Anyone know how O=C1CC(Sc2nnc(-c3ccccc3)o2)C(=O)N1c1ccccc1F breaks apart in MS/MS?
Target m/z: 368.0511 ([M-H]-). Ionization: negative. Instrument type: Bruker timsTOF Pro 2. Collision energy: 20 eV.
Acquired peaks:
strong: 145.0404 [C8H5N2O-]	222.0030 [C10H5FNO2S-]
medium: 201.9957 [C10H4NO2S-]
weak: 288.0768
